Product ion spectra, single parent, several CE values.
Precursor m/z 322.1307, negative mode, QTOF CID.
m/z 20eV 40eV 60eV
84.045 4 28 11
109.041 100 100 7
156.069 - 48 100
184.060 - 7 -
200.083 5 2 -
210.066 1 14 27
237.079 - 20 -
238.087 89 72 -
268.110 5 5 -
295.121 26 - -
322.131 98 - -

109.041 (C5H5N2O-) dominates at low energy and 156.069 (C10H8N2-) at high energy.
Adduct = [M-H]-
Formula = C17H17N5O2
Smiles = Cc1cnn(-c2ccc(C(=O)NCc3nnc(C4CC4)o3)cc2)c1
